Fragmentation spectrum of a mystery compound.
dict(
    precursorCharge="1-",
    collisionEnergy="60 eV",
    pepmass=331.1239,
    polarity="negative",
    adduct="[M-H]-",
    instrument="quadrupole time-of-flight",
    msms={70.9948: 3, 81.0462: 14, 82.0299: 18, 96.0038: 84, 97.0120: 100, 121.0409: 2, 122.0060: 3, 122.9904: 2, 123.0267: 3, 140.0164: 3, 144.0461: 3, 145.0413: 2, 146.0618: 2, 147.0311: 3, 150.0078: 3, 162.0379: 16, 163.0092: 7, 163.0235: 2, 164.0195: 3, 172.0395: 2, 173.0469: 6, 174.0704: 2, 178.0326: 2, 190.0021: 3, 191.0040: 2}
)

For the [M-H]- case the neutral comes to 331.1239 + 1.0073 = 332.1312 Da.
63 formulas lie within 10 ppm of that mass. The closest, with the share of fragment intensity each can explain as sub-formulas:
C9H20N10S2 -0.6 ppm, 98%
C16H20N4O2S +1.4 ppm, 98%
C14H25N2O3PS -3.5 ppm, 99%
C11H21ClN8S +4.0 ppm, 98%
C9H17FN10OS +6.1 ppm, 99%
Fragments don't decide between C16H20N4O2S and C14H25N2O3PS here. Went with C16H20N4O2S (+1.4 ppm, RDBE 9).
Breaking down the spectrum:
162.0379 C9H8NS-, loss of C7H11N3O2
97.0120 C5H5S-, loss of C11H14N4O2
96.0038 C5H4S-, loss of C11H15N4O2
82.0299 C4H4NO-, loss of C12H15N3OS
81.0462 C4H5N2-, loss of C12H14N2O2S
Cleaved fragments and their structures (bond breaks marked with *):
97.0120 *c1ccsc1C
96.0038 *c1ccsc1C
82.0299 *CCC(=O)N(*)C
81.0462 *c1ccnn1C
Our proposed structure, Cc1sccc1C(=O)NC1CCC(=O)N(C)C1c1ccnn1C, matches the formula C16H20N4O2S.
